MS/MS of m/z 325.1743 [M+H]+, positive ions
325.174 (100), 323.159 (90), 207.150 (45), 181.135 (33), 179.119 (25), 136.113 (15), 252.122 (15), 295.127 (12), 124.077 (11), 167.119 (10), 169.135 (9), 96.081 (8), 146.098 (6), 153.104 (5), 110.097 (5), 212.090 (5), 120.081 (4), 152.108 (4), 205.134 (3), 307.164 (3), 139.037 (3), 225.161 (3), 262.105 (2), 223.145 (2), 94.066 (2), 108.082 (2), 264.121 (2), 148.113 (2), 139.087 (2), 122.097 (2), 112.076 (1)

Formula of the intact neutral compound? C14H23F3N2O3
Index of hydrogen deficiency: 3
Molecular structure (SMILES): CN1CCC2(CCN(CC(O)COCC(F)(F)F)CC2)C1=O
Instrument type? Bruker timsTOF Pro 2
Collision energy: 40 eV
CCS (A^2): 169.7
